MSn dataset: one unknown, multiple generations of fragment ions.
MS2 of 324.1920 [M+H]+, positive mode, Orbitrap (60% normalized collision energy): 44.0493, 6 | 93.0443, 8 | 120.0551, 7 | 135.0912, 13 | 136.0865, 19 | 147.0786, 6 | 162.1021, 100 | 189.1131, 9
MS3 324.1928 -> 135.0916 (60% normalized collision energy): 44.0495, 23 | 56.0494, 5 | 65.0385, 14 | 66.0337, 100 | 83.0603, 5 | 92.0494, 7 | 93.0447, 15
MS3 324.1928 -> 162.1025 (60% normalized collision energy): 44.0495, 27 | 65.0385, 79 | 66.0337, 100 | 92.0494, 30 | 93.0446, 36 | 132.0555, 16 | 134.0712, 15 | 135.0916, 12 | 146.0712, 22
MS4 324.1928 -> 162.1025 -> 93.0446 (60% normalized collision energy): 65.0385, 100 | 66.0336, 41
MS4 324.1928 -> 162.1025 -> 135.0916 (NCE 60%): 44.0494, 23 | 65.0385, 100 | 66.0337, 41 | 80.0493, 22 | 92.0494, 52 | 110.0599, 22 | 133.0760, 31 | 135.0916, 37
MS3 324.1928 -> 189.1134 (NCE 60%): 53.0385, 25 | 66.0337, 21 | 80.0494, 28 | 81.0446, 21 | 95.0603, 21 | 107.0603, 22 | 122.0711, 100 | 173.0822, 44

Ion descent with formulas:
C17H22N7+ -(C9H11N5)-> C8H11N2+
C17H22N7+ -(C8H10N4)-> C9H12N3+ -(C4H7N)-> C5H5N2+
C17H22N7+ -(C8H10N4)-> C9H12N3+ -(CHN)-> C8H11N2+
C17H22N7+ -(C7H9N3)-> C10H13N4+
- Formula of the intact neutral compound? C17H21N7
- What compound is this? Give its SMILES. Cc1cc(N2CCN(c3ncncc3C)CC2)n2nc(C)cc2n1
